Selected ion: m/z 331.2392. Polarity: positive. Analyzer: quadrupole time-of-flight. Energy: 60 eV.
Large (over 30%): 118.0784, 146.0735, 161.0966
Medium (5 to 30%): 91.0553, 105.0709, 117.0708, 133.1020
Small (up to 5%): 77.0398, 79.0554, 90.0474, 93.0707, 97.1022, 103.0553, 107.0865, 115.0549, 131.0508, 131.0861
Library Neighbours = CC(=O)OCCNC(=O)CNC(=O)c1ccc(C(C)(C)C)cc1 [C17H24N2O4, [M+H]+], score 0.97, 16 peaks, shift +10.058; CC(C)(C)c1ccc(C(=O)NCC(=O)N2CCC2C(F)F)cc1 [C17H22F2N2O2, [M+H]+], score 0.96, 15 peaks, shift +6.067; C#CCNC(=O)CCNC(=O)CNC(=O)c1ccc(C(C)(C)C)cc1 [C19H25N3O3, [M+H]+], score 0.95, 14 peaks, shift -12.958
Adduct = [M+H]+
Neutral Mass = 330.2307
Formula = C20H30N2O2
Fragments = 161.0966 C11H13O+; 146.0735 C10H10O+; 133.1020 C10H13+; 118.0784 C9H10+; 117.0708 C9H9+
Diagnostic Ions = 77.0398 = phenyl
Rdbe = 7
Smiles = C(C)(C)(C)c1ccc(C(=O)NCC(=O)NC2CCC(C)CC2)cc1
